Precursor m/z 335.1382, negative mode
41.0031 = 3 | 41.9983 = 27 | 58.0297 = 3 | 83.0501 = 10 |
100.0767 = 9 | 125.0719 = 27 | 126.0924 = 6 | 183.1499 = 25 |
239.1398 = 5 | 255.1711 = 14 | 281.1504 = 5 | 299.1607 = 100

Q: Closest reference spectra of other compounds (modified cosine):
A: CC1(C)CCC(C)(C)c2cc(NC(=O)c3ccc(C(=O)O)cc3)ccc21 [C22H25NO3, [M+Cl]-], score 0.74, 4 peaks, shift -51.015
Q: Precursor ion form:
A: [M+Cl]-
Q: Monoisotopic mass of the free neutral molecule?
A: 300.1685
Q: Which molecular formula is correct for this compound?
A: C14H24N2O5
Q: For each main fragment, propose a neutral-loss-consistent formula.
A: 299.1607 C14H23N2O5-; 255.1711 C13H23N2O3-; 183.1499 C10H19N2O-; 125.0719 C6H9N2O-; 41.9983 CNO-
Q: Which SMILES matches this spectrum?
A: CCOC(=O)N1CCC(NC(=O)CC(C)CC(=O)O)CC1
Q: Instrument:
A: Orbitrap ID-X, MSn scans merged into one pseudo-MS2
Q: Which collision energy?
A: NCE 15/20/40/60 merged
